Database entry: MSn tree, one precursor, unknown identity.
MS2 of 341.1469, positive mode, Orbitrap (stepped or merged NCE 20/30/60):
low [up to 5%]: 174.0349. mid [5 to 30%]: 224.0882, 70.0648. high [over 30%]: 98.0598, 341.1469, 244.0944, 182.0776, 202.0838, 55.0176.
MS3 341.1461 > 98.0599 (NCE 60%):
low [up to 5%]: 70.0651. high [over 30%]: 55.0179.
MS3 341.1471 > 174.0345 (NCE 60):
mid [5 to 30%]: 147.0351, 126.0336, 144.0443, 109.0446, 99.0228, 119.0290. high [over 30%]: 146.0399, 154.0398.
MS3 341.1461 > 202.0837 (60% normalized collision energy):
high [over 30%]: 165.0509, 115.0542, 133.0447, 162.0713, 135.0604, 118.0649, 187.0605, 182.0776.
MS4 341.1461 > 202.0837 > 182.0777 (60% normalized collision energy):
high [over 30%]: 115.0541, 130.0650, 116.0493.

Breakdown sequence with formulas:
C17H20F3N2O2+ -(C12H12F3NO)-> C5H8NO+
C17H20F3N2O2+ -(C7H9NO2)-> C10H11F3N+ -(FH)-> C10H10F2N+
Question: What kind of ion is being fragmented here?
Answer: [M+H]+
Question: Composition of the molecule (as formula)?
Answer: C17H19F3N2O2
Question: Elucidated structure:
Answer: O=C1CCCC(CC(=O)N2CCc3cccc(C(F)(F)F)c3C2)N1
